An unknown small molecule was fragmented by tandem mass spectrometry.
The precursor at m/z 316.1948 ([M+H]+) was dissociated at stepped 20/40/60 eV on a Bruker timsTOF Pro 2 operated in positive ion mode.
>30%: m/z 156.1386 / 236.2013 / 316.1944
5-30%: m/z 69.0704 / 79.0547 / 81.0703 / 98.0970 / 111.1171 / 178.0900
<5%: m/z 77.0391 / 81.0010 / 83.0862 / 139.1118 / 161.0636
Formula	C16H29NO3S
Smiles	CCC1CCCCC1C(=O)NC1CCCC(S(C)(=O)=O)C1
